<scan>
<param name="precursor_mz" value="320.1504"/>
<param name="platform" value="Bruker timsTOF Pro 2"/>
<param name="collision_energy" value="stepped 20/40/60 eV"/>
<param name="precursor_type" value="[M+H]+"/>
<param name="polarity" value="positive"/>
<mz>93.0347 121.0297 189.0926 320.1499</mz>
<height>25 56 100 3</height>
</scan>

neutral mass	319.1420
candidate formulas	C18H17N5O (-0.6 ppm), C17H21NO5 (+3.6 ppm), C16H22N3O2P (-5.8 ppm), C12H19F2N5O3 (-7.7 ppm), C10H18FN7O4 (+8.4 ppm); 34 CHNOPSFCl formulas within 10 ppm
formula	C17H21NO5
smiles	c1(C(=O)N2CCOCC2C(=O)O)cccc(OC2CCCC2)c1
